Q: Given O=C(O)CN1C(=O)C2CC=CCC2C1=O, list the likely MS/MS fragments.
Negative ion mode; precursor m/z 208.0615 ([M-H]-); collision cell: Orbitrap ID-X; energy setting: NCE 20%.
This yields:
<peak mz="41.9982" i="2"/> <peak mz="84.0086" i="28"/> <peak mz="146.0605" i="20"/> <peak mz="150.0554" i="4"/>
<peak mz="164.0710" i="100"/> <peak mz="208.0607" i="22"/>
